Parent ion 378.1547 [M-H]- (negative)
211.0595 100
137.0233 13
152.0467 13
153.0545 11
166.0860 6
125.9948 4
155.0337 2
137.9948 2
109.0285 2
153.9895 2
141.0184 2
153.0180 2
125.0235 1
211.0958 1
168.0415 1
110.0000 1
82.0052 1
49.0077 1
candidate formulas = C10H22ClF4N9 (-0.8 ppm), C9H27Cl2N9O3 (+1.5 ppm), C10H24F3N7O3S (+1.7 ppm), C19H25NO7 (-3.0 ppm); 40 CHNOPSFCl formulas within 5 ppm
formula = C19H25NO7
fragments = 211.0595 C10H11O5-, 152.0467 C8H8O3-, 137.0233 C7H5O3-
smiles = COc1cc(C(=O)OC2(C(=O)O)CC3CCC(C2)N3C)cc(OC)c1OC
instrument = Orbitrap ID-X
collision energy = NCE 15/20/60 merged
